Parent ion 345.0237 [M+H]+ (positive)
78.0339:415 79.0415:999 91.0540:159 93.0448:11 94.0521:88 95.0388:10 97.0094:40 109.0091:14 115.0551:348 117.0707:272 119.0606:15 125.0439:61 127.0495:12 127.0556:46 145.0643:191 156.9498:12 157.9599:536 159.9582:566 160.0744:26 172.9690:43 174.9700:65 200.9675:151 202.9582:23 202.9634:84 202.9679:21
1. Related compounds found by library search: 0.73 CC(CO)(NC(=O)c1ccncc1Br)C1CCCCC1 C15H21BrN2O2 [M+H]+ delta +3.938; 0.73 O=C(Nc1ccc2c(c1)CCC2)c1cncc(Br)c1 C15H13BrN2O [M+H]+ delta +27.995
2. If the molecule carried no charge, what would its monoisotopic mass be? 344.0160
3. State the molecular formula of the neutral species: C16H13BrN2O2
4. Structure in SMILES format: CC(NC(=O)c1ccncc1Br)c1cc2ccccc2o1
5. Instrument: Bruker timsTOF Pro 2
6. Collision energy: 60 eV
7. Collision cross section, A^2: 174.7
